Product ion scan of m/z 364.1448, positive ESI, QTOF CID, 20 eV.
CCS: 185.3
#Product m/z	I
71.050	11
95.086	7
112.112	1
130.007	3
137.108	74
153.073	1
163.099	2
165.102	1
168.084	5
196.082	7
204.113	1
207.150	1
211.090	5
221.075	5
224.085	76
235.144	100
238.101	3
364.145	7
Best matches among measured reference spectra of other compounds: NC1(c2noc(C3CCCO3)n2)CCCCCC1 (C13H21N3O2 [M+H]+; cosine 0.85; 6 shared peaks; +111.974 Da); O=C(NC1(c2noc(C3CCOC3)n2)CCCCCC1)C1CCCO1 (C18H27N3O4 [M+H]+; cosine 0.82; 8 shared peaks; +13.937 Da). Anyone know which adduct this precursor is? [M+H]+. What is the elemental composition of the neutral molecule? C16H21N5O3S. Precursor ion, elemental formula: C16H22N5O3S+. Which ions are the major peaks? 235.144 C13H19N2O2+, 224.085 C10H14N3OS+, 137.108 C8H13N2+, 95.086 C7H11+, 71.050 C4H7O+. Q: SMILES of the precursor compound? O=C(NC1(c2noc(C3CCCO3)n2)CCCCCC1)c1csnn1.
